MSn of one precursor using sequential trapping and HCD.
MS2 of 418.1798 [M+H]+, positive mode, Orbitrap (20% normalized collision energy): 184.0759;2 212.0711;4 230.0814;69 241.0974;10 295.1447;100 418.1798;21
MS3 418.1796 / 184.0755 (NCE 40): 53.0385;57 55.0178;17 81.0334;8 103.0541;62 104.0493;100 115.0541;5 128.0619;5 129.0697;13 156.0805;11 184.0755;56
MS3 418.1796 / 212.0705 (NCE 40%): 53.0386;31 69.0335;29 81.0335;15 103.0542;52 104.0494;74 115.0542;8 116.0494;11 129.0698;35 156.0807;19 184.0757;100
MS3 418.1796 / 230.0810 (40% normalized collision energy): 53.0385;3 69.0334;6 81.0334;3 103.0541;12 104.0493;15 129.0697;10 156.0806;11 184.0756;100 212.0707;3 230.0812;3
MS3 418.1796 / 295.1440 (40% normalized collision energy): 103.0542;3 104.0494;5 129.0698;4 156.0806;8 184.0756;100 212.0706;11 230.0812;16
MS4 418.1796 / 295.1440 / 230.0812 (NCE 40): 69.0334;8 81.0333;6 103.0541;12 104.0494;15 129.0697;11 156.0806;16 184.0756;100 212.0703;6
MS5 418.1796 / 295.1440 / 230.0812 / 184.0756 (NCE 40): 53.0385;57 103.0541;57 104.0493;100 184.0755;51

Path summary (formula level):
C21H28N3O4S+, minus C9H18N2O3S gives C12H10NO+
C21H28N3O4S+, minus C8H18N2O2S gives C13H10NO2+
C21H28N3O4S+, minus C3H9NO2S gives C18H19N2O2+
Q: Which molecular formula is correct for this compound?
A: C21H27N3O4S
Q: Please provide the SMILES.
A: CCS(=O)(=O)N(C)C1CCN(C(=O)c2nc(-c3ccccc3)oc2C2CC2)CC1
